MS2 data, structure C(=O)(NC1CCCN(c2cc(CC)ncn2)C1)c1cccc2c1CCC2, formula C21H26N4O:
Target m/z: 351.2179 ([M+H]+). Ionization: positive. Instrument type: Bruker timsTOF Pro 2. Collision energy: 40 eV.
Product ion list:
<pre>
351.219|14
228.139|21
208.145|6
190.135|34
162.103|6
145.065|100
136.088|8
117.070|19
</pre>
